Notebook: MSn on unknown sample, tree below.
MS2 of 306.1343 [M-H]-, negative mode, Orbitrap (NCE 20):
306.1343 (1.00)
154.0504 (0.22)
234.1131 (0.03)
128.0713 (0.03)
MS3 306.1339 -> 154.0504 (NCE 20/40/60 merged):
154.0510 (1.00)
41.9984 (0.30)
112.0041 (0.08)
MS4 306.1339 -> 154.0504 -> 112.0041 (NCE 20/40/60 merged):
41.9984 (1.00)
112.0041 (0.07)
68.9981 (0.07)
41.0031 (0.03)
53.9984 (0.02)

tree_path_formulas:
C16H20NO5- -(C9H12O2)-> C7H8NO3- -(C3H6)-> C4H2NO3-
Formula: C16H21NO5
Name: rac-(2R,3R,5R)-5-{[(2-ethoxyphenyl)methyl]carbamoyl}-3-methyloxolane-2-carboxylic acid
Smiles: CCOc1ccccc1CNC(=O)C1CC(C)C(C(=O)O)O1
